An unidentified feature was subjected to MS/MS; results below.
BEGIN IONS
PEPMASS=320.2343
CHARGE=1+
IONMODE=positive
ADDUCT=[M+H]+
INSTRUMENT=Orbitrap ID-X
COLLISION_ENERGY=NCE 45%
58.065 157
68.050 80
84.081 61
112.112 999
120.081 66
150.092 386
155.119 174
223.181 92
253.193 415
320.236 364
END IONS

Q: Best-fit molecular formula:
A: C18H29N3O2
Q: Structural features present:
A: amide, tertiary amine, pyrrolidine
Q: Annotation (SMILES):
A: CCN1CCCC1CNC(=O)CC1(n2cccc2)CCOCC1
